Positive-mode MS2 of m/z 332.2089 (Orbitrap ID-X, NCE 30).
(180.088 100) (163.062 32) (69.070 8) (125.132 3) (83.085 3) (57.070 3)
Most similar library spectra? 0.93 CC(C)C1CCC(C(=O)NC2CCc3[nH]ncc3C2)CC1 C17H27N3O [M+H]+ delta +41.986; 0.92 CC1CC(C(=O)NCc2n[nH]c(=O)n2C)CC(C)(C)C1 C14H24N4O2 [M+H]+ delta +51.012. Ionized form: [M+H]+. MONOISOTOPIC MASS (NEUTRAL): 331.2008. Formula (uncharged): C17H25N5O2. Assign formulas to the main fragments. 180.088 C7H10N5O+; 163.062 C7H7N4O+; 125.132 C9H17+; 69.070 C5H9+. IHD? 8. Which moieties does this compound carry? amide. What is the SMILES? CC(C)C1CCC(C(=O)NCCc2nnc3c(=O)[nH]ccn23)CC1.
